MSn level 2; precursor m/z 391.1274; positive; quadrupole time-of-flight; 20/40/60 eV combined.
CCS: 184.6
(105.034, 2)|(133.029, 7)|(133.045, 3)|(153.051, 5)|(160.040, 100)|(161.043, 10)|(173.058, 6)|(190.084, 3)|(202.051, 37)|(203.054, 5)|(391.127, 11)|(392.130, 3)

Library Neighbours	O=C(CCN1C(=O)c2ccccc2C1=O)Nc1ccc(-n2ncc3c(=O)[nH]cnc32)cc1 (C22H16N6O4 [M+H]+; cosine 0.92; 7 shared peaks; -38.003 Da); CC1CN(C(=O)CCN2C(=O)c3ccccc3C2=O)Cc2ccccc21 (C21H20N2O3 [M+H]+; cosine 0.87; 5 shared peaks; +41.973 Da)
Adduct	[M+H]+
Formula	C20H17F3N2O3
Fragments	202.051 C11H8NO3+, 160.040 C9H6NO2+, 133.029 C8H5O2+
Smiles	C(F)(F)(F)c1ccc(CCNC(=O)CCN2C(=O)c3ccccc3C2=O)cc1
